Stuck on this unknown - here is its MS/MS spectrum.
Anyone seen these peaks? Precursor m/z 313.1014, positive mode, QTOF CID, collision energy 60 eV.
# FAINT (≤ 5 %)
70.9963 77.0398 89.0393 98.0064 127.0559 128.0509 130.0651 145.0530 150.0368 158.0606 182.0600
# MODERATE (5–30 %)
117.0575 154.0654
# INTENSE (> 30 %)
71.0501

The [M+H]+ assignment implies a neutral mass of 313.1014 - 1.0073 = 312.0941 Da.
57 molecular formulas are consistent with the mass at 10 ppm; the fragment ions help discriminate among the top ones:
C12H11F3N6O -1.7 ppm, 98%
C8H18FN6O2PS +2.4 ppm, 100%
C17H16N2O2S +2.8 ppm, 100%
Rather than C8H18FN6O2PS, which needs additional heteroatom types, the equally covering C17H16N2O2S is selected (+2.8 ppm, RDBE 11).
Diagnostic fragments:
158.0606 C10H8NO+, loss of C7H9NOS
145.0530 C9H7NO+, loss of C8H10NOS
130.0651 C9H8N+, loss of C8H9NO2S
117.0575 C8H7N+, loss of C9H10NO2S
98.0064 C4H4NS+, loss of C13H13NO2
71.0501 C4H7O+, loss of C13H10N2OS
So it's c1cnc2c(OCc3csc(C4CCCO4)n3)cccc2c1, which fits C17H16N2O2S.
